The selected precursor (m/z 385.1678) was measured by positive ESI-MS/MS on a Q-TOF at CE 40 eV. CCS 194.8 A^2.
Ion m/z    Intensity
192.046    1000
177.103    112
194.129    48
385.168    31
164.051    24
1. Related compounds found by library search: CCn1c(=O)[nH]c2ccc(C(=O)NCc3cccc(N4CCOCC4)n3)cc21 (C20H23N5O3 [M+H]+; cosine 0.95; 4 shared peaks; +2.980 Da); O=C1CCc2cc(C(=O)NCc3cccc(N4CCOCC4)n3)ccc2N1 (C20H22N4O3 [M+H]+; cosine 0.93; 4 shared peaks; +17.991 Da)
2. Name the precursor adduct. [M+H]+
3. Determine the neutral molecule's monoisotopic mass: 384.1598
4. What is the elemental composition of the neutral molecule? C20H21FN4O3
5. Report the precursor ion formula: C20H22FN4O3+
6. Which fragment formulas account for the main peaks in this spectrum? 194.129 C10H16N3O+; 192.046 C10H7FNO2+
7. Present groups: amide, lactam, benzene ring, pyridine, morpholine, aryl fluoride
8. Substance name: 7-fluoro-N-{[6-(morpholin-4-yl)pyridin-2-yl]methyl}-2-oxo-1,2,3,4-tetrahydroquinoline-6-carboxamide
9. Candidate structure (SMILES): O=C1CCc2cc(C(=O)NCc3cccc(N4CCOCC4)n3)c(F)cc2N1
